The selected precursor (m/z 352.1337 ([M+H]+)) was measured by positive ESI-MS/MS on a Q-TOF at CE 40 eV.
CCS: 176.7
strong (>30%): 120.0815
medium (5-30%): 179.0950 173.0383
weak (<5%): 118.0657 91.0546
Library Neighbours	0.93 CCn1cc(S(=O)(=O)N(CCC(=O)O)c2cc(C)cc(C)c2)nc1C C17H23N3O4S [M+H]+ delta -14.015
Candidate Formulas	C11H16F3N7O3 (-0.7 ppm), C16H21N3O4S (+3.3 ppm), C8H17F4N7O4 (-4.0 ppm), C11H22ClN7O2S (+5.7 ppm), C11H21F4N3O3S (+7.0 ppm); 73 CHNOPSFCl formulas within 10 ppm
Formula	C16H21N3O4S
Precursor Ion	C16H22N3O4S+
Fragments	179.0950 C10H13NO2+, 120.0815 C8H10N+
Smiles	CCn1cc(S(=O)(=O)N(CCC(=O)O)c2ccccc2C)nc1C
